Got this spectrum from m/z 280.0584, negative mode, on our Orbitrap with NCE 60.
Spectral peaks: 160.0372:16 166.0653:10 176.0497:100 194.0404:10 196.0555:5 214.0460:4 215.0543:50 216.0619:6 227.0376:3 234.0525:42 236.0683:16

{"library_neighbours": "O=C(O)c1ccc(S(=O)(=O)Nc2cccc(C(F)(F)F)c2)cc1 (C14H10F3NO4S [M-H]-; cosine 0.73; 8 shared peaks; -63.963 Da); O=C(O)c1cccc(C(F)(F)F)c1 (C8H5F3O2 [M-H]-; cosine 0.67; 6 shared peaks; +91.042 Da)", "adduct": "[M-H]-", "formula": "C14H10F3NO2", "neutral_losses": "CO2 (carbon dioxide) to 236.0683; CH2O2 (formic acid (or H2O + CO)) to 234.0525", "class": "Benzoic acids and derivatives", "name": "flufenamic acid", "smiles": "O=C(O)c1ccccc1Nc1cccc(C(F)(F)F)c1"}
